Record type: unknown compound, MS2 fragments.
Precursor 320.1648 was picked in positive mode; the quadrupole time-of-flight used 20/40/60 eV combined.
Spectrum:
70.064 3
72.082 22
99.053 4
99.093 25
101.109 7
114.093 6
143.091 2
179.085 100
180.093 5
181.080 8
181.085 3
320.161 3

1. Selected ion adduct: [M+H]+
2. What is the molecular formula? C13H25N3O4S
3. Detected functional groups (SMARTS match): amide, sulfonamide
4. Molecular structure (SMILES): CS(=O)(=O)N1CCCN(C(=O)C(NC(C)=O)C(C)C)CC1
